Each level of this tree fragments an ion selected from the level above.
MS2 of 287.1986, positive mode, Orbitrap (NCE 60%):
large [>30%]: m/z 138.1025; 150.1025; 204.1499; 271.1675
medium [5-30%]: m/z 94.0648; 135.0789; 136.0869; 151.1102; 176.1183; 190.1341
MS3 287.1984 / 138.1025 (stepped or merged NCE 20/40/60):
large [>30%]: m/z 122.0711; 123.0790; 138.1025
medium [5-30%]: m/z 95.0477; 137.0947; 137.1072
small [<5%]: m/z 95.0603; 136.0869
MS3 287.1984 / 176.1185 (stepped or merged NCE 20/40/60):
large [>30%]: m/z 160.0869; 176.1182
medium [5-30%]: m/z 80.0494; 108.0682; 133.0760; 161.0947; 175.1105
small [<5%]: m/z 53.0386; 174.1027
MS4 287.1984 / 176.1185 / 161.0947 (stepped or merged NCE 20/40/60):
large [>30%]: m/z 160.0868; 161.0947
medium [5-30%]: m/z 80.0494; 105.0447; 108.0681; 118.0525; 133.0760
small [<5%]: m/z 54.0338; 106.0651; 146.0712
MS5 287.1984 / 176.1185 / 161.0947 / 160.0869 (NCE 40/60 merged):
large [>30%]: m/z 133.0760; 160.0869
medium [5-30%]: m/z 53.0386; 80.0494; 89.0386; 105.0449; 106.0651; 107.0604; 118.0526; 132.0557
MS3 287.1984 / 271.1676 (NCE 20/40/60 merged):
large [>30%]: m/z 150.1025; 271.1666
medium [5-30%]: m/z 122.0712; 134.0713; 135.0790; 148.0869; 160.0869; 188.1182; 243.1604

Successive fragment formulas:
C15H23N6+, minus C8H11N3 gives C7H12N3+
C15H23N6+, minus C5H9N3 gives C10H14N3+, minus CH3 gives C9H11N3+, minus H gives C9H10N3+
C15H23N6+, minus CH4 gives C14H19N6+
ADDUCT: [M+H]+
FORMULA: C15H22N6
SMILES: Cc1nc(C2CCCN(c3cc(C(C)C)ncn3)C2)n[nH]1
